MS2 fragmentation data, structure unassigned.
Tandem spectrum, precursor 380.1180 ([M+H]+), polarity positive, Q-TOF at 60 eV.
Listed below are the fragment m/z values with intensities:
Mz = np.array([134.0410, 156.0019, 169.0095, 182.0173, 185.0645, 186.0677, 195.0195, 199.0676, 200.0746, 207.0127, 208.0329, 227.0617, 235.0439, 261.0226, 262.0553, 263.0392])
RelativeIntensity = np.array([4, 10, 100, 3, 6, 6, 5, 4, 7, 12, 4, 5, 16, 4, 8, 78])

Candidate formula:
C18H19ClFN3O3
Q: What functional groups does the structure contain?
amide, alcohol, benzene ring, pyrazole, aryl fluoride, aryl chloride
Propose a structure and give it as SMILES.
O=C(NC1(CO)CCOC1)c1nn(-c2ccc(Cl)cc2F)c2c1CCC2
